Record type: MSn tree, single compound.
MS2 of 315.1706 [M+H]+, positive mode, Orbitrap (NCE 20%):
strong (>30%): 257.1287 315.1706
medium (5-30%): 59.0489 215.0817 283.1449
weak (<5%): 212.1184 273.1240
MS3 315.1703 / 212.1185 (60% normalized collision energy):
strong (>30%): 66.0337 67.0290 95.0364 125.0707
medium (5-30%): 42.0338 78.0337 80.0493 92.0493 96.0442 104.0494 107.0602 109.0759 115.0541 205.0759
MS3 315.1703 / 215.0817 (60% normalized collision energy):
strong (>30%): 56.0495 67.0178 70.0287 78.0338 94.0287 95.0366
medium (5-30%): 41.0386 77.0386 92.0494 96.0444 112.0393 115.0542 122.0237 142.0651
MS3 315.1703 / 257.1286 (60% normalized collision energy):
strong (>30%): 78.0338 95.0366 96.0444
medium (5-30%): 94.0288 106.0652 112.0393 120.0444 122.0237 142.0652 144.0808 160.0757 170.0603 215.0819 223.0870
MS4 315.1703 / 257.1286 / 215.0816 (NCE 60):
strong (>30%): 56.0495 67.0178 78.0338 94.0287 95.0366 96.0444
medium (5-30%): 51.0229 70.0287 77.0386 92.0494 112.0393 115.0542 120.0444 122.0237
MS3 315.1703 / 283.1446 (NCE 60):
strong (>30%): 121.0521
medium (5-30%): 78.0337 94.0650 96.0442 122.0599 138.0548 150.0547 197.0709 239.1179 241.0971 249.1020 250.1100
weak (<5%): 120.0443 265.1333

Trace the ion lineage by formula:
C18H23N2O3+, minus C6H12O gives C12H11N2O2+
C18H23N2O3+, minus C3H6O gives C15H17N2O2+, minus C3H6 gives C12H11N2O2+
C18H23N2O3+, minus CH4O gives C17H19N2O2+
formula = C18H22N2O3
smiles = COCCOc1cc(C(=O)Nc2ccccc2C(C)C)ccn1
